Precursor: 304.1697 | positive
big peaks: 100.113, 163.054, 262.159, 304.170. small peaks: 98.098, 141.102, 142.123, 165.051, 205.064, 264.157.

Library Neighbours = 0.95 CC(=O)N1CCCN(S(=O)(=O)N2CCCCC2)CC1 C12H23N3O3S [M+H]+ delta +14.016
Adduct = [M+H]+
Neutral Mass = 303.1617
Formula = C13H25N3O3S
Precursor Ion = C13H26N3O3S+
Fragments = 262.159 C11H24N3O2S+, 100.113 C6H14N+
Name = 1-{4-[(4-methylpiperidin-1-yl)sulfonyl]-1,4-diazepan-1-yl}ethan-1-one
Smiles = CC(=O)N1CCCN(S(=O)(=O)N2CCC(C)CC2)CC1
Instrument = Bruker timsTOF Pro 2
Collision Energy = 20 eV
Ccs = 166.8
